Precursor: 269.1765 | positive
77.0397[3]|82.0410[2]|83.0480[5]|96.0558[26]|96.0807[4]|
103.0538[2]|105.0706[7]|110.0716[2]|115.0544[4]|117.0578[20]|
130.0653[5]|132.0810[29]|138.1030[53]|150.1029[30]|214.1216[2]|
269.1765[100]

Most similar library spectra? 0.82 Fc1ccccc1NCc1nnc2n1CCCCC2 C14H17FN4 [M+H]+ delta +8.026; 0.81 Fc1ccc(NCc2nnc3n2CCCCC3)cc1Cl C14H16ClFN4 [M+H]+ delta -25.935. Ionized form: [M+H-H2O]+. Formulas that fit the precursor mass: C8H24ClFN8 (+0.5 ppm), C16H22N4O (+1.5 ppm), C13H23FN4O2 (-2.5 ppm), C16H30S2 (+3.1 ppm), C15H26O5 (+6.2 ppm); 10 CHNOPSFCl formulas within 10 ppm. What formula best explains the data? C16H22N4O. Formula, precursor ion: C16H21N4+. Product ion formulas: 150.1029 C8H12N3+; 138.1030 C7H12N3+; 132.0810 C9H10N+. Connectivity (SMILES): Cc1ccc(CO)cc1NCc1nnc2n1CCCCC2. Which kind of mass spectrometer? Bruker timsTOF Pro 2. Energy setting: 20/40/60 eV combined. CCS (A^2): 162.0.
